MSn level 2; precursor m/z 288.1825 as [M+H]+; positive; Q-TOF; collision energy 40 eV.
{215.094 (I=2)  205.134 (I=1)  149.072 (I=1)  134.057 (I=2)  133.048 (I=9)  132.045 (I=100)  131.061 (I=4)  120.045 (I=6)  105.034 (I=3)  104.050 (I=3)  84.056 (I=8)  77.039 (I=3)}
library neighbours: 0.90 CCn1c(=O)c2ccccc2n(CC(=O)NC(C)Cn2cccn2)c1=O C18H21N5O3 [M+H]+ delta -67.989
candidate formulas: C7H23ClFN9 (+1.1 ppm), C12H22FN5O2 (-1.8 ppm), C15H21N5O (+2.1 ppm); 10 CHNOPSFCl formulas within 10 ppm
formula: C15H21N5O
fragments: 132.045 C8H6NO+, 131.061 C8H7N2+, 120.045 C7H6NO+, 105.034 C7H5O+, 104.050 C7H6N+, 84.056 C3H6N3+, 77.039 C6H5+
rdbe: 8
smiles: c1cccc(C(=O)NC(C)CC)c1NCc1nncn1C
name: N-(butan-2-yl)-2-{[(4-methyl-4H-1,2,4-triazol-3-yl)methyl]amino}benzamide
